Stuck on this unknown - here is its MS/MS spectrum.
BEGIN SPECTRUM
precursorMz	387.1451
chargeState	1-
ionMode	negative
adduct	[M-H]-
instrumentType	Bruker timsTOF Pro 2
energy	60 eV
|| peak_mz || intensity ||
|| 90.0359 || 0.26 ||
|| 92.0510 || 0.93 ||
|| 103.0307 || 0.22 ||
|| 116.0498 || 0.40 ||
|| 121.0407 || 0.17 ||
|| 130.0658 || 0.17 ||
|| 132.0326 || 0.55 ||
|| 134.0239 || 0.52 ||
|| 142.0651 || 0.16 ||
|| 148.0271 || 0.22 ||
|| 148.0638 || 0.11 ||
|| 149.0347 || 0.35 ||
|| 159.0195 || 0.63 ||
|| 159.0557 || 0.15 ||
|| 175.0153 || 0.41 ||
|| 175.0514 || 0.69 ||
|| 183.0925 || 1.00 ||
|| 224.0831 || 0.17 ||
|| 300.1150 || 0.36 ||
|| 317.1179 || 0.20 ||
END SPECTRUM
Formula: C22H20N4O3
Name: 3-cyclopropyl-N-(2-methyl-3-oxo-3,4-dihydro-2H-1,4-benzoxazin-6-yl)-1-phenyl-1H-pyrazole-5-carboxamide
Smiles: c1c(NC(=O)c2cc(C3CC3)nn2-c2ccccc2)ccc2c1NC(=O)C(C)O2
